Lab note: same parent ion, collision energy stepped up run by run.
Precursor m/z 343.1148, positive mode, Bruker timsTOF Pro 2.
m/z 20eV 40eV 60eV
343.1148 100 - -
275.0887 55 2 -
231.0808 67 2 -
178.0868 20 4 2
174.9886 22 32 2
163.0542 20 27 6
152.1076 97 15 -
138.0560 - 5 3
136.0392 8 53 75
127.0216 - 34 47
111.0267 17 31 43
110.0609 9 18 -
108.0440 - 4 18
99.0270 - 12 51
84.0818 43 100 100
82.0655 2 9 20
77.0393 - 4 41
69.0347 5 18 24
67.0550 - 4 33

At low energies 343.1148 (C15H23N2O3S2+) dominates the spectrum; 84.0818 (C5H10N+) does so at high energies.
{"adduct": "[M+H]+", "formula": "C15H22N2O3S2", "smiles": "Cc1cc(C)c(S(=O)(=O)NC2CCN(C(=O)C3CC3)CC2)s1"}
